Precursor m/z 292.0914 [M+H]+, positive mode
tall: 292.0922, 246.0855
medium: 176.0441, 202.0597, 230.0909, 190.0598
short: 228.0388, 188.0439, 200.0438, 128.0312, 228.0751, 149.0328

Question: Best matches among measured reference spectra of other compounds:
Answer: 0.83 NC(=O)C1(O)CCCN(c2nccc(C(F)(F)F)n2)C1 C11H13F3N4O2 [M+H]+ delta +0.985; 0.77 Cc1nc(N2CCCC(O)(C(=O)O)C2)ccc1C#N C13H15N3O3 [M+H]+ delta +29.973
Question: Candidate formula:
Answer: C11H12F3N3O3
Question: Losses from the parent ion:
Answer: CH2O2 (formic acid (or H2O + CO)) to 246.0855
Question: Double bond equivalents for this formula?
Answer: 6
Question: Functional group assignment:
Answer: carboxylic acid; alcohol; piperidine; trifluoromethyl
Question: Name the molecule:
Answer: 3-hydroxy-1-[6-(trifluoromethyl)pyridazin-3-yl]piperidine-3-carboxylic acid
Question: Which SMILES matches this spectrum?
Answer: O=C(O)C1(O)CCCN(c2ccc(C(F)(F)F)nn2)C1
Question: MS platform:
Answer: Bruker timsTOF Pro 2
Question: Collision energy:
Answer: stepped 20/40/60 eV
Question: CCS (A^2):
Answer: 157.5
